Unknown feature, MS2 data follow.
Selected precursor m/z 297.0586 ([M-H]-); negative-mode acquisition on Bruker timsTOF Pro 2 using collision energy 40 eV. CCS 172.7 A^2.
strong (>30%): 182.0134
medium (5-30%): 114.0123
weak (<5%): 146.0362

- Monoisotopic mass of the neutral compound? 298.0655
- The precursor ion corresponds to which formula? C12H14ClN4OS-
- Determine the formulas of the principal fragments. 114.0123 C5H5ClN-
- Product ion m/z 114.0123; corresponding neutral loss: C7H9N3OS
- Give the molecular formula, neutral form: C12H15ClN4OS
- Unsaturation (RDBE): 7
- Structural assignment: CC(C)Cc1nnc(NC(=O)c2cc(Cl)cn2C)s1
